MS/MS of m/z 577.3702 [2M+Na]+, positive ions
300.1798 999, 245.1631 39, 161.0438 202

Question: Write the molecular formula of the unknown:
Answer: C14H23N5O
Question: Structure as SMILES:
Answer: N1(C(=O)Nc2cn(CC)nn2)CCC(C)C2(CCC2)C1
Question: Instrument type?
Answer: Bruker timsTOF Pro 2
Question: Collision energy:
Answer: 40 eV
Question: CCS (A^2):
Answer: 252.3
